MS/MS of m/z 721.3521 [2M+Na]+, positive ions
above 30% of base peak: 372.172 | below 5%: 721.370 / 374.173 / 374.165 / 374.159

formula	C18H27N3O2S
instrument	Bruker timsTOF Pro 2
collision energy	20 eV
ccs	268.4
